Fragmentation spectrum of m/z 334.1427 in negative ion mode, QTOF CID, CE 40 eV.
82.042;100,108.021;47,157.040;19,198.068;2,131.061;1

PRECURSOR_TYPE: [M-H]-. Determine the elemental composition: C17H17N7O. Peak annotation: 108.021 C4H2N3O-; 82.042 C3H4N3-. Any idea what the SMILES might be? c1(NC(=O)Nc2cn(-c3ccccc3)nc2C)ccn(CCC#N)n1.
